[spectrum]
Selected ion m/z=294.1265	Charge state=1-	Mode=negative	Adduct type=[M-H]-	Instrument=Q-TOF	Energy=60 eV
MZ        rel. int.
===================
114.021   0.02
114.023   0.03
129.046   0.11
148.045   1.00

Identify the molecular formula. C14H18FN3O3. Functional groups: ester; methoxy; tertiary amine; benzene ring; imidazole; aryl fluoride. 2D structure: COCCN(CC(=O)OC)Cc1nc2c(F)cccc2[nH]1.
